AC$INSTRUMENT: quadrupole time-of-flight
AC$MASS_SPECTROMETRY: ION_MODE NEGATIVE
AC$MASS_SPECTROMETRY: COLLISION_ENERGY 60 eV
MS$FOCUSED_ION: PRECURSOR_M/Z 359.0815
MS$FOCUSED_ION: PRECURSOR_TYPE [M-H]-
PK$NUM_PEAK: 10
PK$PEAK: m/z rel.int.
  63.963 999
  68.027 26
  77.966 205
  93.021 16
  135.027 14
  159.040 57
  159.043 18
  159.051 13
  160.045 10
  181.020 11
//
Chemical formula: C14H15F3N4O2S. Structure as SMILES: O=S(=O)(Cc1ccccc1C(F)(F)F)NC1CCCn2ncnc21.
